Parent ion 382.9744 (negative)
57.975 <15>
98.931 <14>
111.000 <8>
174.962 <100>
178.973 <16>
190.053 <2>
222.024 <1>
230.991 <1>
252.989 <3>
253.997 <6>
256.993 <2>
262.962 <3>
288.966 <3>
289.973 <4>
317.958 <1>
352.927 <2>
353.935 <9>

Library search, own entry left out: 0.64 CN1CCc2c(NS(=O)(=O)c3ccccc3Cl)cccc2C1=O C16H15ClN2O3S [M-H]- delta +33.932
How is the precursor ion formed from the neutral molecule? [M-H]-
So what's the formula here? C15H13ClN2O2S3
Structure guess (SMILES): Clc1ccccc1S(=O)(=O)Nc1ccc2nc(SCC)sc2c1
State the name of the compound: 2-CHLORO-N-[2-(ETHYLSULFANYL)-1,3-BENZOTHIAZOL-6-YL]BENZENE-1-SULFONAMIDE
Instrument: Orbitrap ID-X
Collision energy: 60% (normalized)
